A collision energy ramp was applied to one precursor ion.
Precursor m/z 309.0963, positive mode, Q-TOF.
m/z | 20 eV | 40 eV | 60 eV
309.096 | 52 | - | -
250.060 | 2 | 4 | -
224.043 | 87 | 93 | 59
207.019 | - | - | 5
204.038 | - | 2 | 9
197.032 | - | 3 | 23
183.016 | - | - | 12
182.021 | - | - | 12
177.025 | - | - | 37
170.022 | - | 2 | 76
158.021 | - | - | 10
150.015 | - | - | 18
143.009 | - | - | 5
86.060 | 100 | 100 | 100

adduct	[M+H]+
formula	C14H11F3N4O
smiles	CC(=O)NCCNc1c(C#N)cnc2c(F)c(F)c(F)cc12
